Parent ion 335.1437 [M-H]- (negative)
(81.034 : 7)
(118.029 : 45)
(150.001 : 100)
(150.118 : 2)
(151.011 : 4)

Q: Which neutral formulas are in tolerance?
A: C17H24N2O3S (+0.6 ppm), C11H25N6O2PS (+3.7 ppm), C17H24F4S (-7.5 ppm); 50 CHNOPSFCl formulas within 10 ppm
Q: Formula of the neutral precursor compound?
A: C17H24N2O3S
Q: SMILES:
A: CS(=O)c1ccc(CNC(=O)N2CCOC3(CCCC3)C2)cc1
Q: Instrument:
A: Bruker timsTOF Pro 2
Q: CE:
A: 60 eV
Q: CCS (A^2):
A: 187.8
